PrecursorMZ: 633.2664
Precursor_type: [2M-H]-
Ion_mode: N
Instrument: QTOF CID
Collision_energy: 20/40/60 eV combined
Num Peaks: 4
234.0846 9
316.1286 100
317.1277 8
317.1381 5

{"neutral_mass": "317.1376", "formula": "C16H19N3O4"}
